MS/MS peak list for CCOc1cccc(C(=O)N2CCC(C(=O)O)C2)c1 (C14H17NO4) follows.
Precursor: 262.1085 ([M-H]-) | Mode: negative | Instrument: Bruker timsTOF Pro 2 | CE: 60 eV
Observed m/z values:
159.0448:136 <C10H7O2->
158.0397:46 <C10H6O2->
148.0413:51 <C8H6NO2->
146.0264:103 <C8H4NO2->
118.0309:41 <C7H4NO->
117.0243:75 <C7H3NO->
102.0354:55 <C7H4N->
92.0267:999 <C6H4O->
